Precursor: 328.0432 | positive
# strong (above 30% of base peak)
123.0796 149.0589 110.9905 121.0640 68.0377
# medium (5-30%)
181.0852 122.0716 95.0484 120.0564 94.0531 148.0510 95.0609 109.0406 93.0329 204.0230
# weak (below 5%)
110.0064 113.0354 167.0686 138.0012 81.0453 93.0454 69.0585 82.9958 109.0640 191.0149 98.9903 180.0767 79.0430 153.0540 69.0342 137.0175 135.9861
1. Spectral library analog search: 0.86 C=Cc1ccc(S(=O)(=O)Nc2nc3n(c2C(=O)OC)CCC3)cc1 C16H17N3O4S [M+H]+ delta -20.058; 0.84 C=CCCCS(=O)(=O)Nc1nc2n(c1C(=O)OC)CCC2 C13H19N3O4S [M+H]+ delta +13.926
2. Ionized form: [M+H]+
3. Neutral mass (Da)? 327.0347
4. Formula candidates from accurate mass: C9H18Cl2F2NO3P (-3.1 ppm), C12H13N3O4S2 (+3.6 ppm), C11H16Cl2FN3OS (-4.9 ppm); 91 CHNOPSFCl formulas within 10 ppm
5. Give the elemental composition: C12H13N3O4S2
6. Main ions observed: 122.0716 C6H8N3+, 120.0564 C6H6N3+, 94.0531 C5H6N2+
7. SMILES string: COC(=O)c1c(NS(=O)(=O)c2cccs2)nc2n1CCC2
8. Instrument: Bruker timsTOF Pro 2
9. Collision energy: 60 eV
